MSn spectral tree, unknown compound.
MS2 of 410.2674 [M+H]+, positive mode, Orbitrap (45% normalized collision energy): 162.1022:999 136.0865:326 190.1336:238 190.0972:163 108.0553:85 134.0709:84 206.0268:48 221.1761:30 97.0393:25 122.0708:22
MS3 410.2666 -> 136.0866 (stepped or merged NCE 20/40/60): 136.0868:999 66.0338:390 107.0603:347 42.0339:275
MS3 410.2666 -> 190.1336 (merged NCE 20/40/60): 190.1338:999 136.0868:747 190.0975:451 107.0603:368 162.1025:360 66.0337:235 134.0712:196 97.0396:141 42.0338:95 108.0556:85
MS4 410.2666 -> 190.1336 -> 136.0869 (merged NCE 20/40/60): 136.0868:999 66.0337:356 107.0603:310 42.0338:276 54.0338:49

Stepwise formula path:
C22H32N7O+ -(C15H22N4O)-> C7H10N3+
C22H32N7O+ -(C11H16N4O)-> C11H16N3+ -(C4H6)-> C7H10N3+
formula: C22H31N7O
smiles: Cc1cc(N2CCC(N(C)C(=O)C3CCCN(c4ncccn4)C3)CC2)nc(C)n1
